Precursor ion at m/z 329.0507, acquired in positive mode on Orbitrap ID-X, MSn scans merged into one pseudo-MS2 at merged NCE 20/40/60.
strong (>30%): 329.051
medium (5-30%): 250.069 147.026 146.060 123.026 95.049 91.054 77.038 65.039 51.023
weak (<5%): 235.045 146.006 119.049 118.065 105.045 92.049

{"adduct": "[M+H]+", "formula": "C17H13ClN2OS", "smiles": "c1ccccc1-n1ncc(Sc2ccc(C)cc2)c(Cl)c1=O"}
